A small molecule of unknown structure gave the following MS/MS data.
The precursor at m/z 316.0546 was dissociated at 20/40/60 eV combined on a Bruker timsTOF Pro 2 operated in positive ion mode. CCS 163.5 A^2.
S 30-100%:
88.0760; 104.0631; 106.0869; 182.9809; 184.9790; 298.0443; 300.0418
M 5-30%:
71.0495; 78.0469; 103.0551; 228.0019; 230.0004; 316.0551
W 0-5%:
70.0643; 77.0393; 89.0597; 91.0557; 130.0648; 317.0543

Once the [M+H]+ adduct is accounted for, M = 316.0546 - 1.0073 = 315.0473 Da.
Allowing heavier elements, C13H18BrNO3 fits at +1.0 ppm (RDBE 5).
Consistent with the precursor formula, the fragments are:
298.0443 C13H17BrNO2+, loss of water (H2O)
182.9809 C8H8Br+, loss of C5H11NO3
106.0869 C4H12NO2+, loss of C9H7BrO
104.0631 C8H8+, loss of C5H11BrNO3
88.0760 C4H10NO+, loss of C9H9BrO2
Fragments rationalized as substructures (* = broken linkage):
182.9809 *Cc1ccc(Br)cc1C
106.0869 *NC(C)(CO)CO
104.0631 *Cc1ccc(*)cc1C
Note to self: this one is Cc1cc(Br)ccc1CC(=O)NC(C)(CO)CO, C13H18BrNO3.
